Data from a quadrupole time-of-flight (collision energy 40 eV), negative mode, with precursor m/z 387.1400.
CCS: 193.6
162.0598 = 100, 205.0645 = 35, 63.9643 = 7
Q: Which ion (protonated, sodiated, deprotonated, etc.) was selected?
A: [M+HCOO]-
Q: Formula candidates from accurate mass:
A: C16H23FN2O3S (+1.3 ppm), C10H24FN6O2PS (+4.3 ppm), C12H19FN8OS (+9.2 ppm), C10H24Cl2N8O (-9.4 ppm); 63 CHNOPSFCl formulas within 10 ppm
Q: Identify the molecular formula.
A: C16H23FN2O3S
Q: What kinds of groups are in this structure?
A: sulfone; urea; benzene ring; aryl fluoride
Q: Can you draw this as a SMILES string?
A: Cc1cc(F)ccc1CCNC(=O)NCC1CCS(=O)(=O)CC1
